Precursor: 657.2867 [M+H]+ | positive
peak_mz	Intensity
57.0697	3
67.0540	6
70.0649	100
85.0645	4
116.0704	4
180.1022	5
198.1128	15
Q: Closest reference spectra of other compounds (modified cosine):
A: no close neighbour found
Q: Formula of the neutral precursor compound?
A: C30H44N2O14
Q: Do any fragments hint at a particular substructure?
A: 70.0649 = pyrrolinium (proline/pyrrolidine immonium); 57.0697 = butyl cation
Q: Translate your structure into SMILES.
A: C1CC(OC(=O)OCOC(=O)C2CCCN2C(=O)CCCCC(=O)N2CCCC2C(=O)OCOC(=O)OC2CCOCC2)CCO1
Q: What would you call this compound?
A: amyloid P-IN-1
Q: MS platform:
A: Orbitrap ID-X
Q: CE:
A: NCE 60
